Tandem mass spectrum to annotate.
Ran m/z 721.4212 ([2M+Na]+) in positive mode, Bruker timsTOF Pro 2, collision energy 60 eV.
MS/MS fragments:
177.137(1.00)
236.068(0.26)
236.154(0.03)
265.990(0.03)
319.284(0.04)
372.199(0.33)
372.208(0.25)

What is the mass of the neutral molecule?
349.2166
Precursor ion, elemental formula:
C38H56F2N6NaO4+
Any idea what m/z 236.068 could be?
C13H11NNaO2+
Empirical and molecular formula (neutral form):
C19H28FN3O2
Rings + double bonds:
7
Structural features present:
methoxy; tertiary amine; urea; benzene ring; piperidine; aryl fluoride
Suggested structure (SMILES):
COC(CNC(=O)N1CCCC2CN(C)CCC21)c1ccc(F)cc1
Library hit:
N-[2-(4-fluorophenyl)-2-methoxyethyl]-6-methyl-decahydro-1,6-naphthyridine-1-carboxamide
